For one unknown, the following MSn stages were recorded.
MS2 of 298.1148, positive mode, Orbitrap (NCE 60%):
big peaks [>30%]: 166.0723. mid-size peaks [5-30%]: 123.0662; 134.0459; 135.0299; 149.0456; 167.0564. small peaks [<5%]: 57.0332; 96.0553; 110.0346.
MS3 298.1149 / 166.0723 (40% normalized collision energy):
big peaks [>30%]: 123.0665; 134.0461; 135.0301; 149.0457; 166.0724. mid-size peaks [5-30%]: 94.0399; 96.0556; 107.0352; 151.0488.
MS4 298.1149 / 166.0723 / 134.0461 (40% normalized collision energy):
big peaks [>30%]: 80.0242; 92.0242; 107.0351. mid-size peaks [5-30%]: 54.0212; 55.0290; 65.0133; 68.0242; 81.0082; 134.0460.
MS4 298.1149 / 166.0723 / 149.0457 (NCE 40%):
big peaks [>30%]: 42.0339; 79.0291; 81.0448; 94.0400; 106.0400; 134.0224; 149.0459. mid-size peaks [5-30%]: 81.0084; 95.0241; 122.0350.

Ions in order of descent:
C11H16N5O5+, minus C5H8O4 gives C6H8N5O+, minus CH4O gives C5H4N5+
C11H16N5O5+, minus C5H8O4 gives C6H8N5O+, minus H3N gives C6H5N4O+
adduct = [M+H]+
formula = C11H15N5O5
smiles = COc1nc(N)c2ncn(C3OC(CO)C(O)C3O)c2n1
name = Spongosine
reported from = Vibrio harveyi
